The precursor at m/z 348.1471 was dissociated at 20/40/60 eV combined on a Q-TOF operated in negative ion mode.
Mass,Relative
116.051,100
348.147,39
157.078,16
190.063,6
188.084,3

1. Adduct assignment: [M-H]-
2. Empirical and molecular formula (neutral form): C19H19N5O2
3. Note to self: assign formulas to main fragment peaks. 190.063 C9H8N3O2-; 188.084 C10H10N3O-; 157.078 C10H9N2-
4. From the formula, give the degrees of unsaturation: 13
5. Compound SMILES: Cc1cc(C(=O)Nc2cccc(C(=O)N(C)C)n2)nn1-c1ccccc1
